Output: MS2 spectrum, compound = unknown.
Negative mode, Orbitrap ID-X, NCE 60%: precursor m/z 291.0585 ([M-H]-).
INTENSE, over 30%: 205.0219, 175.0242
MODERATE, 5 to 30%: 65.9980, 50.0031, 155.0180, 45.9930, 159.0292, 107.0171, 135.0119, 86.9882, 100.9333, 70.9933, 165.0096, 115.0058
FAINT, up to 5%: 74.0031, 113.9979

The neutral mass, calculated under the [M-H]- assumption, is 291.0585 + 1.0073 = 292.0658 Da.
Tolerance 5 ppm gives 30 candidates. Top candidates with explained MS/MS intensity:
C9H8N8O4 -3.7 ppm, 77%
C11H11F3N2O4 -4.5 ppm, 96%
C7H7F3N8O2 +4.7 ppm, 96%
On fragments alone C11H11F3N2O4 and C7H7F3N8O2 are a draw. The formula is C11H11F3N2O4 (-4.5 ppm, RDBE 6).
The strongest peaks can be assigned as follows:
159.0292 C7H4F3N-, loss of C4H6NO4
74.0031 C5N-, loss of C6H10F3NO4
65.9980 C3NO-, loss of C8H10F3NO3
50.0031 C3N-, loss of C8H10F3NO4
45.9930 NO2-, loss of C11H10F3NO2
Cleaved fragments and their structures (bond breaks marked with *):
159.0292 *Nc1ccc(*)c(C(F)(F)F)c1
What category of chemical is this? Trifluoromethylbenzenes
The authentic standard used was Hydroxyflutamide, C11H11F3N2O4, SMILES CC(C)(O)C(=O)Nc1ccc([N+](=O)[O-])c(C(F)(F)F)c1.
